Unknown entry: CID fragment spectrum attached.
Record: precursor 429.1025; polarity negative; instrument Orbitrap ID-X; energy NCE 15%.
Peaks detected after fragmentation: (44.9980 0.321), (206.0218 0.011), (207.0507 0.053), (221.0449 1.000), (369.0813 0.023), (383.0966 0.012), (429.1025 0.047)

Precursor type [M+HCOO]-; M(neutral) = 429.1025 - 44.9982 = 384.1043 Da.
We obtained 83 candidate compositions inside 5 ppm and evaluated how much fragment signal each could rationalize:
C14H12N10O4 0.0 ppm, 100%
C18H21FO6S 0.0 ppm, 100%
C17H20O10 -3.5 ppm, 100%
Coverage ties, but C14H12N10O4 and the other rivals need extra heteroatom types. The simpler C17H20O10 is right (-3.5 ppm; RDBE 8).
Assigned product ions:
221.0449 C11H9O5-, loss of C7H12O7
44.9980 CHO2-, loss of C17H20O10
Which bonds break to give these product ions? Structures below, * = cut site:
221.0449 *Oc1c(OC)c(OC)cc2ccc(=O)oc12
The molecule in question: 6,7-dimethoxy-8-[(2S,3R,4S,5S,6R)-3,4,5-trihydroxy-6-(hydroxymethyl)oxan-2-yl]oxychromen-2-one (C17H20O10), SMILES COc1cc2ccc(=O)oc2c(OC2OC(CO)C(O)C(O)C2O)c1OC.
To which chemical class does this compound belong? Coumarins and derivatives / Coumarin glycosides
Which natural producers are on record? Salsola laricifolia
